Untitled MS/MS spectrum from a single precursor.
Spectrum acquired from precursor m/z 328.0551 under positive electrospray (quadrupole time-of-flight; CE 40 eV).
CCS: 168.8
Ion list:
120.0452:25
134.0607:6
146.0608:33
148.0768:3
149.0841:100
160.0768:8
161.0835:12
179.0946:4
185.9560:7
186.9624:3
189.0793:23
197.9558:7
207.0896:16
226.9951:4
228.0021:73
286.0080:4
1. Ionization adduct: [M+H]+
2. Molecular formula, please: C14H18BrNO3
3. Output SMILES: CC(C)OCC(=O)N1CC(C)Oc2cc(Br)ccc21
